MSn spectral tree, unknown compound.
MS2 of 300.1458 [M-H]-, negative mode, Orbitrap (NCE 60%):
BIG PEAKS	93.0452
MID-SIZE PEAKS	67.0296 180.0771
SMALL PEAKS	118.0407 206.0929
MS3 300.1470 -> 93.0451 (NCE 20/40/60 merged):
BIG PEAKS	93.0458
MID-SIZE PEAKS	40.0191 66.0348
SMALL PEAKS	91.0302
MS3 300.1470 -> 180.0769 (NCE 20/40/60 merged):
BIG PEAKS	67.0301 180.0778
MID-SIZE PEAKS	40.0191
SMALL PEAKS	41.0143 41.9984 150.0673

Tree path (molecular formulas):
C15H18N5O2- -(C10H13N3O2)-> C5H5N2-
C15H18N5O2- -(C7H8N2)-> C8H10N3O2-
1. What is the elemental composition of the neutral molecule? C15H19N5O2
2. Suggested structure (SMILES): c1(COC)cc(=O)nc(N2CCN(c3ccccn3)CC2)[nH]1
